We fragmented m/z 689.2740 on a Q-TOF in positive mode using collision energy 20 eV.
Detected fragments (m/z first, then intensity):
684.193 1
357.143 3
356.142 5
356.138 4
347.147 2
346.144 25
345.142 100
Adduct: [2M+H]+
Neutral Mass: 344.1336
Formula: C19H18F2N2O2
Precursor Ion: C38H37F4N4O4+
